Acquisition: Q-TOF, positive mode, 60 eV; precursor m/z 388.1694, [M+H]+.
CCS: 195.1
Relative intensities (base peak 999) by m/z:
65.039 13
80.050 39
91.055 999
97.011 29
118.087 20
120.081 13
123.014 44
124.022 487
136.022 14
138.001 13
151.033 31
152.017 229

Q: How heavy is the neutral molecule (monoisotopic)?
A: 387.1617
Q: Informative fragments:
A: 91.055 = benzyl/tropylium
Q: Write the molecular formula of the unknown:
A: C20H25N3O3S
Q: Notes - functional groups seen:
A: amide; alcohol; methoxy; tertiary amine; benzene ring; pyrrolidine; thiazole
Q: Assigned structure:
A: COCC1(O)CN(C(=O)C2CN(Cc3ccccc3)CC2c2nccs2)C1
